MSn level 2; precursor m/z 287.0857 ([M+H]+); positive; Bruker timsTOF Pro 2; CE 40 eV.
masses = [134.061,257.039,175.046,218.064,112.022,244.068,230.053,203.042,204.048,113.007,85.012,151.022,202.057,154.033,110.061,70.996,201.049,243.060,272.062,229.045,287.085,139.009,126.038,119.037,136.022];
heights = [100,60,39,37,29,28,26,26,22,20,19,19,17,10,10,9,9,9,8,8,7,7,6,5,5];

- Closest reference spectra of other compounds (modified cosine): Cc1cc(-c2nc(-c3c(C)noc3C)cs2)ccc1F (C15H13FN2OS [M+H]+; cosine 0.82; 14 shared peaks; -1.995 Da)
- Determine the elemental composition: C15H14N2O2S
- Give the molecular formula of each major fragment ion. 272.062 C14H12N2O2S+, 257.039 C13H9N2O2S+, 244.068 C13H12N2OS+, 243.060 C13H11N2OS+, 230.053 C12H10N2OS+, 229.045 C12H9N2OS+
- Which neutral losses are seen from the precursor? CH3 (a methyl radical) to 272.062
- Best-matching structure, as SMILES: COc1cccc(-c2nc(-c3c(C)noc3C)cs2)c1
- State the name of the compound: 4-[2-(3-methoxyphenyl)-1,3-thiazol-4-yl]-3,5-dimethyl-1,2-oxazole
